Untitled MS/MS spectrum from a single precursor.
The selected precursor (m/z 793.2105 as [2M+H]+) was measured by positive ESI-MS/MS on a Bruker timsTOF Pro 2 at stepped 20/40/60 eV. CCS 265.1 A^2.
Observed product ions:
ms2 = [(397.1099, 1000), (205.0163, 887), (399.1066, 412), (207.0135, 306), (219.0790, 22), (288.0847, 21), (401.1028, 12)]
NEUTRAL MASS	396.1023
PRECURSOR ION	C34H43Cl2N8O6S2+
FRAGMENTS	205.0163 C10H6ClN2O+
FORMULA	C17H21ClN4O3S
RDBE	9
GROUPS	amide; sulfonamide; benzene ring; piperidine; pyrazole; aryl chloride
SMILES	CCS(=O)(=O)NC1CCN(C(=O)c2cnn(-c3ccc(Cl)cc3)c2)CC1
NAME	N-{1-[1-(4-chlorophenyl)-1H-pyrazole-4-carbonyl]piperidin-4-yl}ethane-1-sulfonamide
